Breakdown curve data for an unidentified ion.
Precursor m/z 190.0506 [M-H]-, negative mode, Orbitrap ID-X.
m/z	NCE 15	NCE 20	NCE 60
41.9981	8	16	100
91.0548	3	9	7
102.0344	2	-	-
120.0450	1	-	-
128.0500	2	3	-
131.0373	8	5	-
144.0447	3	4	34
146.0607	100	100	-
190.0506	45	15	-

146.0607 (C9H8NO-) rules the low-energy spectrum, and 41.9981 (CNO-) rules the high-energy one.
fragments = 146.0607 C9H8NO-, 41.9981 CNO-
formula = C10H9NO3
smiles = O=C(O)CN1Cc2ccccc2C1=O
